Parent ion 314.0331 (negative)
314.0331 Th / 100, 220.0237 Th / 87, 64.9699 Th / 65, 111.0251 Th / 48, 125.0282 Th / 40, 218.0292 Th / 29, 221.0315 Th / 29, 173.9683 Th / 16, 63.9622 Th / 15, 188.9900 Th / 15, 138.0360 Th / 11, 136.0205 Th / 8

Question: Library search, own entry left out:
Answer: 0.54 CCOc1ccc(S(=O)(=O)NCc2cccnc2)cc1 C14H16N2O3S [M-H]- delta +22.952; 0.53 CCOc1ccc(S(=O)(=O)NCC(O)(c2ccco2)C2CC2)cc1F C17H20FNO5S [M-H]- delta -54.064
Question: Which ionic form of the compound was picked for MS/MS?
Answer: [M-H]-
Question: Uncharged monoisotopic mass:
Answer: 315.0399
Question: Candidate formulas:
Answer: C13H14FNO3S2 (+1.5 ppm), C10H15F2NO4S2 (-2.2 ppm), C7H12Cl2FN7O2 (-3.1 ppm); 35 CHNOPSFCl formulas within 5 ppm
Question: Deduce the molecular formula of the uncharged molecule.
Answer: C13H14FNO3S2
Question: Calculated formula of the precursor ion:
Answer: C13H13FNO3S2-
Question: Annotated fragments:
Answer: 218.0292 C8H9FNO3S-; 111.0251 C6H4FO-; 64.9699 HO2S-
Question: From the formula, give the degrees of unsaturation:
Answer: 7
Question: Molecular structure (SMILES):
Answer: CCOc1ccc(S(=O)(=O)NCc2ccsc2)cc1F
Question: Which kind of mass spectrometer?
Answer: Orbitrap ID-X, MSn scans merged into one pseudo-MS2
Question: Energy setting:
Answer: merged NCE 20/40/45/60
